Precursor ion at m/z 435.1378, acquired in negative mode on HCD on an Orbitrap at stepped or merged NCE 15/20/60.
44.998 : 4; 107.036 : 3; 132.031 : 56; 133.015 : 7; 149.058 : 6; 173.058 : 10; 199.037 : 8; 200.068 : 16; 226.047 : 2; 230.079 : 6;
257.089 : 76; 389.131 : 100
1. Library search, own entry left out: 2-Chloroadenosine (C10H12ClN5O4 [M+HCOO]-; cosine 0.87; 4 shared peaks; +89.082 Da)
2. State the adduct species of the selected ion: [M+HCOO]-
3. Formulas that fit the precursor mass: C15H32ClO5PS (-0.2 ppm), C12H22ClF3N6O3 (+0.5 ppm), C15H18N8O5 (-1.1 ppm), C24H23O3P (+2.9 ppm), C12H24F2N4O6S (+2.9 ppm); 66 CHNOPSFCl formulas within 5 ppm
4. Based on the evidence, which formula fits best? C15H18N8O5
5. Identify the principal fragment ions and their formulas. 389.131 C15H17N8O5-, 132.031 C5H2N5-
6. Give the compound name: Regadenoson
7. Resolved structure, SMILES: CNC(=O)c1cnn(-c2nc(N)c3ncn(C4OC(CO)C(O)C4O)c3n2)c1
